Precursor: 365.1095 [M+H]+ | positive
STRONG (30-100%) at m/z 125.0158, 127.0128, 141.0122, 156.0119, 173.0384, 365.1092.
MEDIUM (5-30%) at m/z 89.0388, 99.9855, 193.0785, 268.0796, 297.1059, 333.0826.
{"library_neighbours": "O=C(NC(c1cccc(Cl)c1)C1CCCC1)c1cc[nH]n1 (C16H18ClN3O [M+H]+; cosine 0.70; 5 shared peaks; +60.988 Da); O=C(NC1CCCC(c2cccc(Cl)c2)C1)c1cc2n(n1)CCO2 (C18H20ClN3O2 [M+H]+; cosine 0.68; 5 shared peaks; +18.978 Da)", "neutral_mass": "364.1012", "candidate_formulas": "C8H13F5N8O3 (-2.3 ppm), C18H21ClN2O2S (+2.7 ppm), C13H15F3N4O5 (+7.6 ppm); 131 CHNOPSFCl formulas within 10 ppm", "formula": "C18H21ClN2O2S", "precursor_ion": "C18H22ClN2O2S+", "smiles": "COCc1nc(C(=O)NCC2(c3ccc(Cl)cc3)CCCC2)cs1", "instrument": "Bruker timsTOF Pro 2", "collision_energy": "20/40/60 eV combined", "ccs": "187.7"}
